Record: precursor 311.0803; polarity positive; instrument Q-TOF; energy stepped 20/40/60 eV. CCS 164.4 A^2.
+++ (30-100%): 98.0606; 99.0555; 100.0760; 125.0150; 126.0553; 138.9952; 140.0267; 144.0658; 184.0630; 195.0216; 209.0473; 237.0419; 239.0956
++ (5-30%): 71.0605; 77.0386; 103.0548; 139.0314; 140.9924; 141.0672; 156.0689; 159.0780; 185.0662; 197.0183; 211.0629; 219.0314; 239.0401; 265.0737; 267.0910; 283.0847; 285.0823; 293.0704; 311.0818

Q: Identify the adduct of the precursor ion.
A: [M+H]+
Q: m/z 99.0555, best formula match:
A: C4H7N2O+
Q: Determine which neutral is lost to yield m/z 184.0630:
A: C3H8ClO3
Q: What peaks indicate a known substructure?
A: 125.0150 = chlorobenzyl
Q: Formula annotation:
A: C14H15ClN2O4
Q: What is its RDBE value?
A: 8
Q: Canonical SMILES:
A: c1(C2C(=O)NCCN2C(=O)C(C)C(=O)O)ccccc1Cl
